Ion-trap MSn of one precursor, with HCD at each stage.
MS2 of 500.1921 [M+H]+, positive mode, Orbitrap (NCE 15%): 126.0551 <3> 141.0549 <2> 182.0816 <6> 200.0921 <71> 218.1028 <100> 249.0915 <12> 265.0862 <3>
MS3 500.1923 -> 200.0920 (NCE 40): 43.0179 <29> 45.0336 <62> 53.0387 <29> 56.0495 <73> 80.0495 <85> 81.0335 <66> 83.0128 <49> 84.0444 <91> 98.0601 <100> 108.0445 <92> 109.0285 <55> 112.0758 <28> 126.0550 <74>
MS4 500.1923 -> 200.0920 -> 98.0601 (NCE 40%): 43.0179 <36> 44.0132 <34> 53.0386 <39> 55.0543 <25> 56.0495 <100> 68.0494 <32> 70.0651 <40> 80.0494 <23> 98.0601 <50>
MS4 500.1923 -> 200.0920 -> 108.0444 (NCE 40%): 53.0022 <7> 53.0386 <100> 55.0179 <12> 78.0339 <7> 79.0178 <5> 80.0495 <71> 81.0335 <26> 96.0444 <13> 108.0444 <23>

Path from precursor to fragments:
C26H30NO9+ -(C17H16O5)-> C9H14NO4+ -(C4H6O3)-> C5H8NO+
C26H30NO9+ -(C17H16O5)-> C9H14NO4+ -(C3H8O3)-> C6H6NO+
What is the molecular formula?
C26H29NO9
Classification:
Carbohydrates and carbohydrate conjugates
Please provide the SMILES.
COCC1OC(OC2OC(=O)C(C(O)c3ccccc3)=C2c2ccccc2)C(NC(C)=O)C(O)C1O
